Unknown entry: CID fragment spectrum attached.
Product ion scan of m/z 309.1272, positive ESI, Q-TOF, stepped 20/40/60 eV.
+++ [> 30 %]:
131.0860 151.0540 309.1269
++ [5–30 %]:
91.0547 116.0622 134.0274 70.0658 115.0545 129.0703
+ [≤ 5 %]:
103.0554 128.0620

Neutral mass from [M+H]+: 309.1272 - 1.0073 = 308.1199 Da.
Accurate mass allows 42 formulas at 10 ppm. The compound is C15H20N2O3S (+1.5 ppm, 7 rings plus double bonds).
Fragments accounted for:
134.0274 C4H8NO2S+, loss of C11H13NO
131.0860 C10H11+, loss of C5H10N2O3S
129.0703 C10H9+, loss of C5H12N2O3S
116.0622 C9H8+, loss of C6H13N2O3S
115.0545 C9H7+, loss of C6H14N2O3S
91.0547 C7H7+, loss of C8H14N2O3S; benzyl/tropylium
70.0658 C4H8N+, loss of C11H13NO3S; pyrrolinium (proline/pyrrolidine immonium)
Cleavage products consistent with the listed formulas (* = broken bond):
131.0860 *Cc1ccc2c(c1)CCC2
129.0703 *Cc1ccc2c(c1)CCC2
116.0622 *c1ccc2c(c1)CCC2
115.0545 *c1ccc2c(c1)CCC2
Structure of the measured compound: 1-[2-(2,3-dihydro-1H-inden-5-yl)acetyl]pyrrolidine-3-sulfonamide, C15H20N2O3S, C1CN(C(=O)Cc2ccc3c(c2)CCC3)CC1S(N)(=O)=O.
